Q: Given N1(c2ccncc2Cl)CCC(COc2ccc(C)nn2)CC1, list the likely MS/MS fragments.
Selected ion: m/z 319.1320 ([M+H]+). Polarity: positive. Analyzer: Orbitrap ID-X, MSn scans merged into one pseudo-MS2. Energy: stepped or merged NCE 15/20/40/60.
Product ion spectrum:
strong (>30%): 209.0841
medium (5-30%): 141.0213 69.0698 155.0370 139.0058
weak (<5%): 111.9948 167.0372 319.1322
